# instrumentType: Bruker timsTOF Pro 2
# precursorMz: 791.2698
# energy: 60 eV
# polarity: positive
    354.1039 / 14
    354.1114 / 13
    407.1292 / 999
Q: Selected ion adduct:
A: [2M+Na]+
Q: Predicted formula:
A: C20H18F2N4O2
